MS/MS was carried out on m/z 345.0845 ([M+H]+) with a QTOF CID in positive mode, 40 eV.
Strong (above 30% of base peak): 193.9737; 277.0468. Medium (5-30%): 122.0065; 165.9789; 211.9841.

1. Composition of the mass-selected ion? C16H17N4OS2+
2. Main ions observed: 277.0468 C13H13N2OS2+, 193.9737 C8H4NOS2+, 165.9789 C7H4NS2+
3. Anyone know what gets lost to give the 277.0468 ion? C3H4N2
4. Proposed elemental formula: C16H16N4OS2
5. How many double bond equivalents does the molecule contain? 11
6. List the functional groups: amide, pyrrolidine, thiophene, pyrazole, thiazole
7. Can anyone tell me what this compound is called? 4-{2-[(1H-pyrazol-1-yl)methyl]pyrrolidine-1-carbonyl}-2-(thiophen-2-yl)-1,3-thiazole
8. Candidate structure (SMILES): C1(Cn2cccn2)CCCN1C(=O)c1csc(-c2cccs2)n1
